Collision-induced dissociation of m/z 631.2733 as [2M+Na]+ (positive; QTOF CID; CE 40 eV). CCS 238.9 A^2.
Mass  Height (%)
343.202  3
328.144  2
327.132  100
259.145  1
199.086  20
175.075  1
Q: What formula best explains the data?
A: C16H20N2O4
Q: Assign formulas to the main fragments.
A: 327.132 C16H20N2NaO4+, 199.086 C12H11N2O+
Q: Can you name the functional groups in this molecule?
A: carboxylic acid, amide, lactam, benzene ring
Q: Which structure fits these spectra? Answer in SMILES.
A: c1(N2CCCC2=O)cccc(NC(=O)CC(C)(C)C(=O)O)c1
